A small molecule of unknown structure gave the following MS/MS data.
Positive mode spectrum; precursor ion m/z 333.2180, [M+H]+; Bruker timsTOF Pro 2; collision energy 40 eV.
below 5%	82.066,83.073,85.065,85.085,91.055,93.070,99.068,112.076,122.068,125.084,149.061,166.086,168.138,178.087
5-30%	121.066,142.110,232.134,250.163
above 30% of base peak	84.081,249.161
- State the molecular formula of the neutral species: C19H28N2O3
- Assigned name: N-[1-(3-methylbutanoyl)piperidin-4-yl]-2-(4-methylphenoxy)acetamide
- Annotation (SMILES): Cc1ccc(OCC(=O)NC2CCN(C(=O)CC(C)C)CC2)cc1
